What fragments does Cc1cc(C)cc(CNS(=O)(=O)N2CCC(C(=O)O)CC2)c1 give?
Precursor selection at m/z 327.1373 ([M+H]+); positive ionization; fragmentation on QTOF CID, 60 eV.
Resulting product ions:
77.039(14); 79.055(7); 91.055(63); 93.070(6); 103.055(13); 104.062(17); 117.071(16); 119.086(100)
CCS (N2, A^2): 167.3
